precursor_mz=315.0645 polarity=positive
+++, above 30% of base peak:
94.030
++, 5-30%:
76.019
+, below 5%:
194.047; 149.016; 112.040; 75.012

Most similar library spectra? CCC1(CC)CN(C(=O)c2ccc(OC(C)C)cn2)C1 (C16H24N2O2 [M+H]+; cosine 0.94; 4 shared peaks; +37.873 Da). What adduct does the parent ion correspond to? [M+H]+. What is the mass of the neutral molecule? 314.0571. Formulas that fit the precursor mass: C15H11ClN4O2 (+0.5 ppm), C20H10O4 (-2.2 ppm), C13H7F5N4 (-5.9 ppm); 83 CHNOPSFCl formulas within 10 ppm. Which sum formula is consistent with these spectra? C15H11ClN4O2. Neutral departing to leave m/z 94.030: C10H8ClN3O. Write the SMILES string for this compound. O=C(Nc1cc(-c2cccc(Cl)c2)n[nH]1)c1cc(O)ccn1. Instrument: Bruker timsTOF Pro 2. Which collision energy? 60 eV. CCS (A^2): 176.9.
